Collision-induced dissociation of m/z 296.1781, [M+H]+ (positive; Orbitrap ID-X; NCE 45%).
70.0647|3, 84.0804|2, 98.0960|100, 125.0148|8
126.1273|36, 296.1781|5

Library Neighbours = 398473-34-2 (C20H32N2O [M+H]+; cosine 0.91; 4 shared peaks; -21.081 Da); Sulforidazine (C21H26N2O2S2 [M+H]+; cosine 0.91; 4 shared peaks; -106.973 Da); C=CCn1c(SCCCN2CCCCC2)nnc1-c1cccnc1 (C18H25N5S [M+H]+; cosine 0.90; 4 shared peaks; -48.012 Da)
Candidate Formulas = C13H27FNO3P (-1.5 ppm), C17H26ClNO (+1.8 ppm), C16H26NO2P (+2.4 ppm), C15H25N3OS (-3.4 ppm), C15H22FN3O2 (+4.1 ppm); 8 CHNOPSFCl formulas within 5 ppm
Formula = C17H26ClNO
Fragments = 126.1273 C8H16N+, 125.0148 C7H6Cl+, 98.0960 C6H12N+, 70.0647 C4H8N+
Diagnostic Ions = 125.0148 = chlorobenzyl, 84.0804 = tetrahydropyridinium (piperidine type)
Smiles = Clc1ccc(CCCOCCCN2CCCCC2)cc1
Name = Pitolisant
